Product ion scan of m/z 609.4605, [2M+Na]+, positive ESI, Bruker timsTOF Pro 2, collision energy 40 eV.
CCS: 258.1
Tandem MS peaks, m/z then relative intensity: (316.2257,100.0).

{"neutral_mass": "293.2355", "formula": "C18H31NO2", "fragments": "316.2257 C18H31NNaO2+"}
